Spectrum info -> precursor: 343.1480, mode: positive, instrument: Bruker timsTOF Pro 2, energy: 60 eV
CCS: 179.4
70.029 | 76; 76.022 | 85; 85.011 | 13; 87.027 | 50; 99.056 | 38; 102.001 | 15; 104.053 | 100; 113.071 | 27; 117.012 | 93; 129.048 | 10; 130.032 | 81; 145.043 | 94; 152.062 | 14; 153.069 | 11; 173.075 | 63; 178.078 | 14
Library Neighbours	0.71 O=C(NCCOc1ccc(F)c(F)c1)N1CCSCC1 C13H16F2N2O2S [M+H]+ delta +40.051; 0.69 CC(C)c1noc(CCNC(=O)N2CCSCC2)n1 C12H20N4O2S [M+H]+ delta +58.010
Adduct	[M+H]+
Formula	C19H22N2O2S
Fragments	173.075 C7H13N2OS+, 145.043 C5H9N2OS+, 130.032 C5H8NOS+, 117.012 C3H5N2OS+, 104.053 C4H10NS+, 87.027 C4H7S+, 76.022 C2H6NS+, 70.029 C3H4NO+
Groups	urea; thioether; benzene ring
Smiles	O=C(NCCOc1ccccc1-c1ccccc1)N1CCSCC1
